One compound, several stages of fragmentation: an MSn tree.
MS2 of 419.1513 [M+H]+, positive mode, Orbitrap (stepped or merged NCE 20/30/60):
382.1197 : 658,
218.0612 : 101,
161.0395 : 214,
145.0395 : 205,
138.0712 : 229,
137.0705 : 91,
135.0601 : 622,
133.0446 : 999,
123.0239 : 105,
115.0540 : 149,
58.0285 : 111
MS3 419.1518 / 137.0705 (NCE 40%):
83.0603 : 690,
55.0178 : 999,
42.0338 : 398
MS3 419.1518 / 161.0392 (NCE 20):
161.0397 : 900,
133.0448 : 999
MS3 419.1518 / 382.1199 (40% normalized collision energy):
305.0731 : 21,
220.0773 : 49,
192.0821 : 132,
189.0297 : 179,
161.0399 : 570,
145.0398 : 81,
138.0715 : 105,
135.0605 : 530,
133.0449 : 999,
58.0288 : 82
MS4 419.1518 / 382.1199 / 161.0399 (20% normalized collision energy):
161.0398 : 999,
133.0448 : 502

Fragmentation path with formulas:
C23H20FN4O3+, minus C13H14N4O2 gives C10H6FO+
C23H20FN4O3+, minus FH4N gives C23H16N3O3+
Question: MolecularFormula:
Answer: C23H19FN4O3
Question: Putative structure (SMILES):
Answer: C#CCNC(=O)c1cccc(-c2noc(C3CC(=O)N(C)C3c3ccc(F)cc3)n2)c1
